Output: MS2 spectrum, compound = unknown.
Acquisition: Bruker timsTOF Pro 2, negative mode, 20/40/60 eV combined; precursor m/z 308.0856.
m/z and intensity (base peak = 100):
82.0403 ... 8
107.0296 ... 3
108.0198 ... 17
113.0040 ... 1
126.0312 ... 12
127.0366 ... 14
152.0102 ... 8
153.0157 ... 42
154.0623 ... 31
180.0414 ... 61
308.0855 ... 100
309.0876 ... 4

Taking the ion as [M-H]-, the neutral mass is 308.0856 + 1.0073 = 309.0929 Da.
Of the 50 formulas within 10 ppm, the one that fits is C14H13F2N3O3 (+1.2 ppm, RDBE 9).
Interpreting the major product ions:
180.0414 C7H6N3O3-, loss of C7H6F2
154.0623 C6H8N3O2-, loss of C8H4F2O
153.0157 C8H3F2O-, loss of C6H9N3O2
152.0102 C5H2N3O3-, loss of C9H10F2
127.0366 C7H5F2-, loss of C7H7N3O3
126.0312 C4H4N3O2-, loss of C10H8F2O
108.0198 C4H2N3O-, loss of C10H10F2O2
82.0403 C3H4N3-, loss of C11H8F2O3
Confirmed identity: ethyl 5-[2-(3,4-difluorophenyl)acetamido]-1H-pyrazole-3-carboxylate, C14H13F2N3O3, CCOC(=O)c1cc(NC(=O)Cc2ccc(F)c(F)c2)[nH]n1
